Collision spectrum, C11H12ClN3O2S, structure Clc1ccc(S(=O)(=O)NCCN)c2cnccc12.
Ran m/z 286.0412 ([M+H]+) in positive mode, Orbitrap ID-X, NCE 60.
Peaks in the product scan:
44.050 60
56.050 6
127.042 62
150.011 25
162.011 83
163.019 68
164.026 19
166.006 8
178.006 47
180.021 100
190.017 49
242.999 16
